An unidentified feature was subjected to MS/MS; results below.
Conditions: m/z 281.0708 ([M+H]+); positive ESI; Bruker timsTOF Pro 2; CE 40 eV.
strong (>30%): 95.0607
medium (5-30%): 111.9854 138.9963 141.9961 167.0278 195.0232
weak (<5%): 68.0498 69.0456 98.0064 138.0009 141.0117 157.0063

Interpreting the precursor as [M+H]+ gives M = 281.0708 - 1.0073, i.e. 280.0635 Da.
The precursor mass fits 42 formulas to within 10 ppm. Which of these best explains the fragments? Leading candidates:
C11H12N4O3S +1.8 ppm, 100%
C8H13FN4O4S -2.3 ppm, 96%
C9H17N2O4PS -4.1 ppm, 96%
C8H10F2N4O5 +5.7 ppm, 98%
Formula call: C11H12N4O3S | +1.8 ppm | RDBE 8
Fragment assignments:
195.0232 C8H7N2O2S+, loss of C3H6N2O
167.0278 C7H7N2OS+, loss of C4H6N2O2
157.0063 C5H5N2O2S+, loss of C6H8N2O
141.9961 C5H4NO2S+, loss of C6H9N3O
141.0117 C5H5N2OS+, loss of C6H8N2O2
138.9963 C5H3N2OS+, loss of C6H10N2O2
111.9854 C4H2NOS+, loss of C7H11N3O2
95.0607 C5H7N2+, loss of C6H6N2O3S
69.0456 C3H5N2+, loss of C8H8N2O3S
Rough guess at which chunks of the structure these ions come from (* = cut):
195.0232 *C(=O)c1csc(CNC(=O)C(*)C)n1
167.0278 *c1csc(CNC(=O)C(*)C)n1
157.0063 *NCc1nc(C(=O)O)cs1
141.9961 *Cc1nc(C(=O)O)cs1
Formula C11H12N4O3S - structure CC(C(=O)NCc1nc(C(=O)O)cs1)n1cccn1.
